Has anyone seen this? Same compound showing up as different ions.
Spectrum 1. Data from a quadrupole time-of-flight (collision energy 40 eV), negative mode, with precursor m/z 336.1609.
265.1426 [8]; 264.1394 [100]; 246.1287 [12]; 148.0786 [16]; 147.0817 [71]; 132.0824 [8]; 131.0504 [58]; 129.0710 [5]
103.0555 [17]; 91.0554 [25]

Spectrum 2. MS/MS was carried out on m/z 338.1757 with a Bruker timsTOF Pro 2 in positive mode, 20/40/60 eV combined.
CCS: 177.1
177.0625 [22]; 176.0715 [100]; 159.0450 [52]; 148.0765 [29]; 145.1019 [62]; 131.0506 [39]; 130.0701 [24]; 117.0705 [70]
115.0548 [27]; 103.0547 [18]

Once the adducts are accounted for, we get 337.1682 from 336.1609 as [M-H]-; 337.1684 from 338.1757 as [M+H]+.
Provide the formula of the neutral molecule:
C21H23NO3
Annotate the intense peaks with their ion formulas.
from the [M-H]- precursor, 264.1394 C18H18NO-; 148.0786 C9H10NO-; 131.0504 C9H7O-; 103.0555 C8H7-; 91.0554 C7H7-
Compound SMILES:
Cc1ccccc1C1(NC(=O)CCc2ccccc2C(=O)O)CCC1
Molecule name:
2-(2-{[1-(2-methylphenyl)cyclobutyl]carbamoyl}ethyl)benzoic acid
